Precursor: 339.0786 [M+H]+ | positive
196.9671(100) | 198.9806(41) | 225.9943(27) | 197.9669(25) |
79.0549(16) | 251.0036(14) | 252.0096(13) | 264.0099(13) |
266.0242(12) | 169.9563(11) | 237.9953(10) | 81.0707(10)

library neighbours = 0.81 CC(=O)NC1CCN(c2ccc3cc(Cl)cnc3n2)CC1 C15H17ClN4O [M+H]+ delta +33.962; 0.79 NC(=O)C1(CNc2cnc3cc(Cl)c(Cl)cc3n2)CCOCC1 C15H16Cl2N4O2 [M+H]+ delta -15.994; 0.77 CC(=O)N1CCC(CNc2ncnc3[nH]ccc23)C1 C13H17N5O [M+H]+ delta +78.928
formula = C15H16Cl2N4O
groups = amide; benzene ring; piperidine; aryl chloride
smiles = NC(=O)CC1CCCN(c2cnc3cc(Cl)c(Cl)cc3n2)C1
instrument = Bruker timsTOF Pro 2
collision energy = 60 eV
ccs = 175.4
